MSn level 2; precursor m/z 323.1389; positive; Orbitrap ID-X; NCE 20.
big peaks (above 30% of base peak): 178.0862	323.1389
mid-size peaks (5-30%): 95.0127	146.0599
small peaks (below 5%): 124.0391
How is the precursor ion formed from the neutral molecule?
[M+H]+
MolecularFormula:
C19H18N2O3
Elucidated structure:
O=C(c1ccoc1)N1CCC(Oc2cccc3cccnc23)CC1
